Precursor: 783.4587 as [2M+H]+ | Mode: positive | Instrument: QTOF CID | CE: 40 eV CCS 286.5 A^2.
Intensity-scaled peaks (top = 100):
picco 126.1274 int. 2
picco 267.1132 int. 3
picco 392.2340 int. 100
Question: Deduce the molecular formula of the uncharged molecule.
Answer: C24H29N3O2
Question: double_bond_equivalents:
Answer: 12
Question: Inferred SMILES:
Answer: O=C(NCCc1ccccc1)c1ccc(NC(=O)N2CCCC3(CC2)CC3)cc1
